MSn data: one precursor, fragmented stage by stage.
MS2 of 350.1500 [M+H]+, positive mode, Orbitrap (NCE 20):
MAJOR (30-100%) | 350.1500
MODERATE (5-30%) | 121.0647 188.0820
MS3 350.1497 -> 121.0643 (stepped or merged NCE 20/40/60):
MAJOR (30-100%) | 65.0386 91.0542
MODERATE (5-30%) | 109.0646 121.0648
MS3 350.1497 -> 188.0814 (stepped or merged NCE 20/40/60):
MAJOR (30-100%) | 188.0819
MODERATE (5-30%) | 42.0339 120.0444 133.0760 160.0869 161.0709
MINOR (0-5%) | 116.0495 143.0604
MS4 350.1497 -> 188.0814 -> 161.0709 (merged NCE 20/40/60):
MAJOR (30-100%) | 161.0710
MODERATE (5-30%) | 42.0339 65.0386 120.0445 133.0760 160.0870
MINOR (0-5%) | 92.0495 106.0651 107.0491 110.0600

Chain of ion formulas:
C20H20N3O3+ -(C12H11N3O2)-> C8H9O+
C20H20N3O3+ -(C10H10O2)-> C10H10N3O+ -(CHN)-> C9H9N2O+
Q: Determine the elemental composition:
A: C20H19N3O3
Q: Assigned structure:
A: COc1ccccc1CCC(=O)Nc1cnc(-c2cccc(O)c2)nc1
